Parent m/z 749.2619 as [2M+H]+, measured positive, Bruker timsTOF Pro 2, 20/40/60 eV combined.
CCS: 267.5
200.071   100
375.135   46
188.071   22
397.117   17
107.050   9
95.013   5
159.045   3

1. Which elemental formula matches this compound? C22H18N2O4
2. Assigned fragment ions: 375.135 C22H19N2O4+; 200.071 C12H10NO2+; 188.071 C11H10NO2+; 107.050 C7H7O+; 95.013 C5H3O2+
3. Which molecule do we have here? N-{[4-(furan-2-amido)phenyl]methyl}-2H-chromene-3-carboxamide
4. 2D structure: O=C(NCc1ccc(NC(=O)c2ccco2)cc1)C1=Cc2ccccc2OC1
